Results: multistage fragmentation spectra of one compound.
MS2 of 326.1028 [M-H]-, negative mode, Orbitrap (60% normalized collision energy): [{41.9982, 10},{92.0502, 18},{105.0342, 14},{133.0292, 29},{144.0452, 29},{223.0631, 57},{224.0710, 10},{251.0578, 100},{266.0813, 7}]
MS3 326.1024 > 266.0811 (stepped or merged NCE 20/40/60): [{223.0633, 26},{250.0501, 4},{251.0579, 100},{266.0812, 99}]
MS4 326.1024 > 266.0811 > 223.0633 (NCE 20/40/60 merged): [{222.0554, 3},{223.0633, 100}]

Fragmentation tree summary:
C18H16NO5- -(C2H4O2)-> C16H12NO3- -(C2H3O)-> C14H9NO2-
{"formula": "C18H17NO5", "class": "Cinnamic acid amides", "smiles": "COc1ccc(C=CC(=O)Nc2ccccc2C(=O)O)cc1OC", "name": "tranilast"}
